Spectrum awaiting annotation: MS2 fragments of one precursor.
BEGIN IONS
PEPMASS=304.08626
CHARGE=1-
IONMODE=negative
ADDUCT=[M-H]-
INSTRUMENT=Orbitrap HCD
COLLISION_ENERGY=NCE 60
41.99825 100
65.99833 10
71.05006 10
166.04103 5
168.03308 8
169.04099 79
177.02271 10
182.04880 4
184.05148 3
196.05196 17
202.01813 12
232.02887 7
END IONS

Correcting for [M-H]-, the parent compound comes out at 304.08626 + 1.0073 = 305.0935 Da.
formula_candidates=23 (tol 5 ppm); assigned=C15H16ClN3O2; error=+1.4 ppm; rdbe=9
Fragments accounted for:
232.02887 C11H7ClN3O-, loss of C4H8O
202.01813 C10H5ClN3-, loss of C5H10O2
196.05196 C11H6N3O-, loss of C4H9ClO
184.05148 C10H6N3O-, loss of C5H9ClO
177.02271 C9H6ClN2-, loss of C6H9NO2
169.04099 C10H5N2O-, loss of C5H10ClNO
166.04103 C10H4N3-, loss of C5H11ClO2
71.05006 C4H7O-, loss of C11H8ClN3O
41.99825 CNO-, loss of C14H15ClN2O; cyanate
Observed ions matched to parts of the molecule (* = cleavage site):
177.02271 *c1cn[nH]c1-c1ccccc1Cl
169.04099 *C(=O)c1cn[nH]c1-c1ccccc1*
This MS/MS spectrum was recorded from N1(C(=O)c2cn[nH]c2-c2ccccc2Cl)CC(O)(CC)C1, which has the formula C15H16ClN3O2.
